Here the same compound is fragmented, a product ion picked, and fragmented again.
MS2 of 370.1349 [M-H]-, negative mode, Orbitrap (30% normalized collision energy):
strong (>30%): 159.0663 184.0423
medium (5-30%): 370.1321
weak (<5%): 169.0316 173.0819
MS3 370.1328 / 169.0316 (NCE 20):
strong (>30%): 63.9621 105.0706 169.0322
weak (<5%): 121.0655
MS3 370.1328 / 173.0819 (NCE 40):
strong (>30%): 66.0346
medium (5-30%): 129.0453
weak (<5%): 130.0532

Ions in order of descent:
C18H20N5O2S-, minus C9H11NO2S gives C9H9N4-
Which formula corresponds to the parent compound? C18H21N5O2S. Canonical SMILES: Cc1ccc(C)c(S(=O)(=O)NCCNc2ccc(-n3cccc3)nn2)c1.
